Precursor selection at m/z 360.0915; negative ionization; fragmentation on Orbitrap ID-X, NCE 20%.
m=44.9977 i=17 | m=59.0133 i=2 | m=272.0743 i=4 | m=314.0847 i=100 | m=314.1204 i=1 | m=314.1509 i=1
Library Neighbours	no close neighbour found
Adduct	[M+HCOO]-
Candidate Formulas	C17H17NO3S (+1.2 ppm), C12H20F3NOS2 (-1.7 ppm), C14H18FNO4S (-2.4 ppm), C18H10FN5 (+4.0 ppm), C11H18N5O2PS (+4.5 ppm); 23 CHNOPSFCl formulas within 5 ppm
Formula	C17H17NO3S
Fragments	314.0847 C17H16NO3S-; 272.0743 C15H14NO2S-; 44.9977 CHO2-
Smiles	CC(=O)Nc1ccc(Sc2ccccc2COC(C)=O)cc1
